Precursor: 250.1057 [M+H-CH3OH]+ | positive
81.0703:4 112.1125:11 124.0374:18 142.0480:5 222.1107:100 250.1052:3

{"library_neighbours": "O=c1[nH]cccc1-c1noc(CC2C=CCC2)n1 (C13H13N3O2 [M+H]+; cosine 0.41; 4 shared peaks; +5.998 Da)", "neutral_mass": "281.1239", "candidate_formulas": "C12H18F3NO3 (+2.7 ppm), C14H19NO5 (-6.0 ppm), C15H23NS2 (-9.1 ppm); 15 CHNOPSFCl formulas within 10 ppm", "formula": "C12H18F3NO3", "rdbe": "3", "name": "methyl 1-(3,3,3-trifluoro-N-methylpropanamido)cyclohexane-1-carboxylate", "smiles": "COC(=O)C1(N(C)C(=O)CC(F)(F)F)CCCCC1", "instrument": "Bruker timsTOF Pro 2", "collision_energy": "20 eV", "ccs": "145.8"}
